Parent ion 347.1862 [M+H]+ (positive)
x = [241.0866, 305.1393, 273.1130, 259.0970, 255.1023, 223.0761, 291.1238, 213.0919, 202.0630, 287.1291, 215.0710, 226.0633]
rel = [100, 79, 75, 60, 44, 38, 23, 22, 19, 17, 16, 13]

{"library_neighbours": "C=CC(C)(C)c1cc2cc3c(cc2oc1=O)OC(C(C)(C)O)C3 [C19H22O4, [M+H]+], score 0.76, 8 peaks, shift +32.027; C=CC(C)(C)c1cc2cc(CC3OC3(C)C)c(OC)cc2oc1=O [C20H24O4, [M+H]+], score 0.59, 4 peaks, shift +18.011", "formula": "C20H26O5", "fragments": "305.1393 C17H21O5+, 273.1130 C16H17O4+, 259.0970 C15H15O4+, 255.1023 C16H15O3+, 241.0866 C15H13O3+", "smiles": "C=CC(C)(C)c1cc2cc(CC(O)C(C)(C)O)c(OC)cc2oc1=O", "name": "Swietenocoumarin I", "instrument": "Orbitrap ID-X", "collision_energy": "45% (normalized)"}
